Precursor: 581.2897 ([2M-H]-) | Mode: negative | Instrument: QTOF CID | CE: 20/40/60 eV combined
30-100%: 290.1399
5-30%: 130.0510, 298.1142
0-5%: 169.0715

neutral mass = 291.1471
formula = C16H21NO4
precursor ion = C32H41N2O8-
fragments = 290.1399 C16H20NO4-, 130.0510 C5H8NO3-
smiles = O1CCN(C(=O)CCCc2ccc(C)cc2)CC1C(=O)O
